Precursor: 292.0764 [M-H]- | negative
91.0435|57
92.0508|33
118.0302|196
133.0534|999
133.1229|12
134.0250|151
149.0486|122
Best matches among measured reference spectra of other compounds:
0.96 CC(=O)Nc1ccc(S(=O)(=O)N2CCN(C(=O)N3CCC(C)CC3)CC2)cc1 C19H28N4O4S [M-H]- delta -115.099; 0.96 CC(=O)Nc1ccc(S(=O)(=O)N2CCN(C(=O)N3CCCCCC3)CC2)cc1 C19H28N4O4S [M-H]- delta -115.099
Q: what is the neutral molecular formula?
C13H15N3O3S
Interpreted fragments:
133.0534 C8H7NO-, 118.0302 C7H4NO-, 91.0435 C6H5N-
Any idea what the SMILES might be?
CC(=O)Nc1ccc(S(=O)(=O)N(CC#N)C2CC2)cc1
Name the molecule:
N-{4-[(cyanomethyl)(cyclopropyl)sulfamoyl]phenyl}acetamide
MS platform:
Bruker timsTOF Pro 2
Energy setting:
40 eV
CCS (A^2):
165.5
